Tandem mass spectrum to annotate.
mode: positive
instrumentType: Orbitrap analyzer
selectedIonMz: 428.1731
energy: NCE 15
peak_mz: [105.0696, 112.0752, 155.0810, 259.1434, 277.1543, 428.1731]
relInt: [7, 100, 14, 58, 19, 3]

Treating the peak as [M+H]+ leaves a neutral of 428.1731 - 1.0073 = 427.1658 Da.
5 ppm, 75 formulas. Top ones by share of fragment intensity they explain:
C21H22FN5O4 +0.6 ppm, 100%
C22H26N3O4P -0.6 ppm, 100%
C23H26ClN3O3 -1.0 ppm, 100%
The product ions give C23H26ClN3O3 and C21H22FN5O4 the same support; formula: C23H26ClN3O3 (-1.0 ppm, RDBE 12).
So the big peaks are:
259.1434 C15H19N2O2+, loss of C8H8ClNO
155.0810 C7H11N2O2+, loss of C16H16ClNO
112.0752 C6H10NO+, loss of C17H17ClN2O2
105.0696 C8H9+, loss of C15H18ClN3O3
Fragments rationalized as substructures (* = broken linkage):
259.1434 *C(=O)N1CCC(C(=O)NC(C)c2ccccc2)CC1
155.0810 *NC(=O)C1CCN(C(*)=O)CC1
105.0696 *C(C)c1ccccc1
The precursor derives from 1-(6-CHLORO-3,4-DIHYDRO-2H-1,4-BENZOXAZINE-4-CARBONYL)-N-(1-PHENYLETHYL)PIPERIDINE-4-CARBOXAMIDE (C23H26ClN3O3), SMILES CC(NC(=O)C1CCN(C(=O)N2CCOc3ccc(Cl)cc32)CC1)c1ccccc1.
